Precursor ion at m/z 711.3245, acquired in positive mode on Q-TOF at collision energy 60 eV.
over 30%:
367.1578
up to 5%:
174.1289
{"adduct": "[2M+Na]+", "formula": "C18H24N4OS", "name": "3-[(4-methyl-1,3-thiazol-5-yl)methyl]-1-{1-[3-(pyrrolidin-1-yl)phenyl]ethyl}urea", "smiles": "Cc1ncsc1CNC(=O)NC(C)c1cccc(N2CCCC2)c1"}
